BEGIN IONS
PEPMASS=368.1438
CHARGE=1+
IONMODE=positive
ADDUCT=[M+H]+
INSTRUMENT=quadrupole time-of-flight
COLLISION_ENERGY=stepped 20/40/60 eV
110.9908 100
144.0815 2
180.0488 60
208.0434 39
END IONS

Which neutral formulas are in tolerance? C20H21N3O2S (+2.9 ppm), C11H21N5O9 (+7.1 ppm), C13H18FN9OS (+7.1 ppm); 84 CHNOPSFCl formulas within 10 ppm. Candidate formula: C20H21N3O2S. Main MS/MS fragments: 208.0434 C10H10NO2S+; 180.0488 C9H10NOS+; 110.9908 C5H3OS+. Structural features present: amide; benzene ring; indole; pyrrolidine; thiophene. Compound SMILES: O=C(NCCc1c[nH]c2ccccc12)C1CCCN1C(=O)c1cccs1.
